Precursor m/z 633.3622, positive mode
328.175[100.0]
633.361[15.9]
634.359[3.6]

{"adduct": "[2M+Na]+", "formula": "C15H23N5O2", "instrument": "Bruker timsTOF Pro 2", "collision_energy": "20 eV", "ccs": "237.1"}
